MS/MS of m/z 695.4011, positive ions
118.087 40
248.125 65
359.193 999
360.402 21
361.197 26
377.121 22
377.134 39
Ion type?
[2M+Na]+
Formula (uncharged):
C18H28N2O4
Major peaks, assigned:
359.193 C18H28N2NaO4+
SMILES:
C1(C(=O)O)CCCCN1C(=O)C1CC(=O)N(C2CCCCCC2)C1
Instrument:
Bruker timsTOF Pro 2
Collision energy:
40 eV
Collision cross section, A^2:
253.9
